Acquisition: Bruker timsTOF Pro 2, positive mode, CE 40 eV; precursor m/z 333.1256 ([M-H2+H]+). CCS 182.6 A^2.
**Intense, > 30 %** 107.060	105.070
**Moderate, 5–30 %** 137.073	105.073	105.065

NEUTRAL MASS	334.1351
CANDIDATE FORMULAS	C17H22N2O3S (-3.4 ppm), C25H18O (-5.4 ppm), C12H22N4O5S (+8.6 ppm); 64 CHNOPSFCl formulas within 10 ppm
FORMULA	C17H22N2O3S
GROUPS	methoxy, aniline nitrogen, sulfonamide, benzene ring
SMILES	N(c1ccc(NS(=O)(=O)CC)c(OC)c1)C(C)c1ccccc1
